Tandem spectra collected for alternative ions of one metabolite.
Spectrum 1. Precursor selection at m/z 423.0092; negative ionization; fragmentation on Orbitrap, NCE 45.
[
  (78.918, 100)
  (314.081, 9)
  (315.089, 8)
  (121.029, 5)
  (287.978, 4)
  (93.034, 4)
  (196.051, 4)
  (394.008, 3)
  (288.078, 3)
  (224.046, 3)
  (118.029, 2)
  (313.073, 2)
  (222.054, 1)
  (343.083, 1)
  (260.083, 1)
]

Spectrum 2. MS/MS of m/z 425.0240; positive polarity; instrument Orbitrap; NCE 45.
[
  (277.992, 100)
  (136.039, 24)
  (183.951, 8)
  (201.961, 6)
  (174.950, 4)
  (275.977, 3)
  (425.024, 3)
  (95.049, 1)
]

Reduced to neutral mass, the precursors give 424.0165 from 423.0092 as [M-H]-; 424.0167 from 425.0240 as [M+H]+.
{"formula": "C19H13BrN4O3", "fragments": "from the [M+H]+ precursor, 136.039 C7H6NO2+", "smiles": "Oc1cccc(-c2nc3cnc(Br)cn3c2Nc2ccc3c(c2)OCO3)c1", "name": "3-{3-[(2H-1,3-BENZODIOXOL-5-YL)AMINO]-6-BROMOIMIDAZO[1,2-A]PYRAZIN-2-YL}PHENOL"}
